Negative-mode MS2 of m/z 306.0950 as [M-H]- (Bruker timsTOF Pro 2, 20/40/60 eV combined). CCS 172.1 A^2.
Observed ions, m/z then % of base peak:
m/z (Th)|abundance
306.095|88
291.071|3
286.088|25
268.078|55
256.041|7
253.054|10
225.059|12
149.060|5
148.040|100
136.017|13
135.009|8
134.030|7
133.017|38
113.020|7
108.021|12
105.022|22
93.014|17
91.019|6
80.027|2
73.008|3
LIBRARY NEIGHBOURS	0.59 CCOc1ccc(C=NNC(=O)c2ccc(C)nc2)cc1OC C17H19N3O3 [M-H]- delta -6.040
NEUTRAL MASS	307.1020
FORMULA	C16H15F2NO3
FRAGMENTS	286.088 C16H13FNO3-, 268.078 C16H11FNO2-, 148.040 C8H6NO2-, 133.017 C7H3NO2-, 105.022 C6H3NO-
NEUTRAL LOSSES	FH (hydrogen fluoride) to 286.088
SMILES	COc1ccc(C(=O)NC(C)c2ccc(F)cc2F)c(O)c1
